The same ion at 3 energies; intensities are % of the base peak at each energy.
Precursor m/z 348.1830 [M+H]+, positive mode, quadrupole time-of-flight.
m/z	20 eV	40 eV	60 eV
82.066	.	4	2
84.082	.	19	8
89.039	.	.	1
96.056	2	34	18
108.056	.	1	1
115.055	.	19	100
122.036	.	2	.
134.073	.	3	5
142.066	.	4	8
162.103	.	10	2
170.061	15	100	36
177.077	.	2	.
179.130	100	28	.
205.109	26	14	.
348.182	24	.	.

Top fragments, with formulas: 205.109 C10H13N4O+; 179.130 C9H15N4+; 170.061 C11H8NO+; 96.056 C4H6N3+; 84.082 C5H10N+. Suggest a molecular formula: C20H21N5O. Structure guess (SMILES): O=C(c1ccc(-c2ccccc2)[nH]1)N1CCC(Nc2cccnn2)CC1. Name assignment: N-[1-(5-phenyl-1H-pyrrole-2-carbonyl)piperidin-4-yl]pyridazin-3-amine.
